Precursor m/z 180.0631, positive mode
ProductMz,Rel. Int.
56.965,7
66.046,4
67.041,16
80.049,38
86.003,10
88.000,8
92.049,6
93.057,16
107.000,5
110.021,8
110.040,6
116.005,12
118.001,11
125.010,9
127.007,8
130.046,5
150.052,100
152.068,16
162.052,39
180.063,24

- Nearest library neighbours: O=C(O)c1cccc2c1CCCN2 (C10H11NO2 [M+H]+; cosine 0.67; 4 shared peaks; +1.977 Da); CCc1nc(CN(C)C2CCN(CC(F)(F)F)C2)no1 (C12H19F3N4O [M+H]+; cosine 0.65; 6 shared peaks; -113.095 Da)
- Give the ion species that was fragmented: [M+H-H2O]+
- Neutral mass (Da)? 197.0664
- Assigned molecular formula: C7H10F3NO2
- Elemental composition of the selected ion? C7H9F3NO+
- Which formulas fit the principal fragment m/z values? 162.052 C7H7F3N+; 150.052 C6H7F3N+; 80.049 C5H6N+
- What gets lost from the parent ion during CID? H2O (water) to 162.052, CH2O (formaldehyde) to 150.052
- Compound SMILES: O=C(O)C1CCN(CC(F)(F)F)C1
- MS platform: Orbitrap ID-X, MSn scans merged into one pseudo-MS2
- CE: stepped or merged NCE 20/30/40/60
